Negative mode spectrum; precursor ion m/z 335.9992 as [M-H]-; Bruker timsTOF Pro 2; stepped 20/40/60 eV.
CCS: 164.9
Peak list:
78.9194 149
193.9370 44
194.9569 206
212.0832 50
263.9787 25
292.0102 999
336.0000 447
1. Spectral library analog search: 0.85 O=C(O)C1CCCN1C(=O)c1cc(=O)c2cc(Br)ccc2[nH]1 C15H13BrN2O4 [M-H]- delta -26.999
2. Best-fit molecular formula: C13H12BrN3O3
3. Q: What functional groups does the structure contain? carboxylic acid; amide; benzene ring; pyrrolidine; pyrazole; aryl bromide
4. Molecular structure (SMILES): O=C(O)C1CCCN1C(=O)c1n[nH]c2ccc(Br)cc12
